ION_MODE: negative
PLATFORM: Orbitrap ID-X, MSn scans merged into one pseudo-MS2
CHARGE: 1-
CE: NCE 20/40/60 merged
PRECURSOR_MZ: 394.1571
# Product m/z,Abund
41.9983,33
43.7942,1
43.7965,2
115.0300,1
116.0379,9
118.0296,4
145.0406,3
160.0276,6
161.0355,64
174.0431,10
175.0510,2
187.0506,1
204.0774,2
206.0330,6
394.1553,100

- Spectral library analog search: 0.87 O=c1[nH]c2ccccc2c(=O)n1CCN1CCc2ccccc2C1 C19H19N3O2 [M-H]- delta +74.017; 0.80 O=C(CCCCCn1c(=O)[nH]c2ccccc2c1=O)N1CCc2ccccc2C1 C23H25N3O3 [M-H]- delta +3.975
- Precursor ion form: [M-H]-
- What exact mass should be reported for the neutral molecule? 395.1645
- Empirical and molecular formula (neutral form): C22H22FN3O3
- Formula, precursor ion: C22H21FN3O3-
- Structurally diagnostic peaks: 41.9983 = cyanate
- Compute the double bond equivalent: 13
- Assign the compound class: Organic oxygen compounds > Organooxygen compounds > Carbonyl compounds
- Assigned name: Ketanserin
- Suggested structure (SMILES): O=C(c1ccc(F)cc1)C1CCN(CCn2c(=O)[nH]c3ccccc3c2=O)CC1
